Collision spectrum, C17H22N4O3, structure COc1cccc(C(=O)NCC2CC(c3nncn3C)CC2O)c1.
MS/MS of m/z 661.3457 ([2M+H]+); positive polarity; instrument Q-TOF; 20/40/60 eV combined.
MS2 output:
Big peaks (>30%):
331.1769 [C17H23N4O3+]
Mid-size peaks (5-30%):
135.0448 [C8H7O2+],162.1033 [C9H12N3+],313.1662 [C17H21N4O2+]
Small peaks (<5%):
180.1139 [C9H14N3O+]
CCS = 244.2
